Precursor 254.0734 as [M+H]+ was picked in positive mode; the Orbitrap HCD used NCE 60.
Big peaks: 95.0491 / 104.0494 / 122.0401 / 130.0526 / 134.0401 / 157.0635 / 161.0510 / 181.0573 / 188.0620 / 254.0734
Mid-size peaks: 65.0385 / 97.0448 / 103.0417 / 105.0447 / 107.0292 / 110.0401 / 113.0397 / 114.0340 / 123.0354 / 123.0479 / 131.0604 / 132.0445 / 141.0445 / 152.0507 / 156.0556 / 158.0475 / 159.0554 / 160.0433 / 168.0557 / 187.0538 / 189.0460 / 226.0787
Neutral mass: 253.0663
What's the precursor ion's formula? C11H10F2N3O2+
Write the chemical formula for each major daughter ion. 188.0620 C10H7FN3+, 187.0538 C10H6FN3+, 168.0557 C10H6N3+, 157.0635 C9H7N3+, 141.0445 C9H5N2+
Fragment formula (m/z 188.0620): C10H7FN3+
What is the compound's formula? C11H9F2N3O2
Groups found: carboxylic acid, pyrazole, pyrimidine
Any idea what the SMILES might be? O=C(O)c1cnn2c(C(F)F)cc(C3CC3)nc12
